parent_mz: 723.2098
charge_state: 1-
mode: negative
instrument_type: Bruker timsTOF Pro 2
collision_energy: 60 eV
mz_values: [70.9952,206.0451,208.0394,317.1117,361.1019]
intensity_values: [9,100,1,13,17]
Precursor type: [2M-H]-. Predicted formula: C18H19FN2O3S. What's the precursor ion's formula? C36H37F2N4O6S2-.
